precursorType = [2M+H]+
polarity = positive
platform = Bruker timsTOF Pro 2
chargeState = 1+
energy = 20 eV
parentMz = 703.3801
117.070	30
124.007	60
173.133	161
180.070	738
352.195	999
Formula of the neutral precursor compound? C19H29NO3S. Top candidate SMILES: C(C(=O)NC1c2ccccc2CCC1C(C)C)S(=O)(=O)C(C)(C)C.
